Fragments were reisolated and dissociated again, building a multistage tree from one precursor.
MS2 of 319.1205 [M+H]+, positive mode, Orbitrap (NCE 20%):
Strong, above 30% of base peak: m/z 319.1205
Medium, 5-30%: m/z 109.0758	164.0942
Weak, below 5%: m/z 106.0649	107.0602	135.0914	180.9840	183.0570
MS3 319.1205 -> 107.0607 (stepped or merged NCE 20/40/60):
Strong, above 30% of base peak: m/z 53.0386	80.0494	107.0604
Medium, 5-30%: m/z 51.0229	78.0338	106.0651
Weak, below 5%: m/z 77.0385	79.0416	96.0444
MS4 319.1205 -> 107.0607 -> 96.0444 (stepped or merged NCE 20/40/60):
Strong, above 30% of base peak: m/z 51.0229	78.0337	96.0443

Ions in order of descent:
C17H20ClN2O2+ -(C11H13ClO2)-> C6H7N2+
- So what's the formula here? C17H19ClN2O2
- Elucidated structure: Cc1cc(OC(C)C(=O)NCc2cccnc2)cc(C)c1Cl
